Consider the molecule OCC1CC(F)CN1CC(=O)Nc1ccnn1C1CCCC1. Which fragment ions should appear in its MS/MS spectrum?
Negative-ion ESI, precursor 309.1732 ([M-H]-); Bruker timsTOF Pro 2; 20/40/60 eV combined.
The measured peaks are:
strong (>30%): 309.173 [C15H22FN4O2-] 289.167 [C15H21N4O2-] 82.040 [C3H4N3-] 150.104 [C8H12N3-]
medium (5-30%): 259.157 [C14H19N4O-] 191.093 [C9H11N4O-] 271.156 [C15H19N4O-]
weak (<5%): 257.143 [C11H18FN4O2-] 203.096 176.122 108.057 [C5H6N3-]
CCS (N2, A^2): 181.0
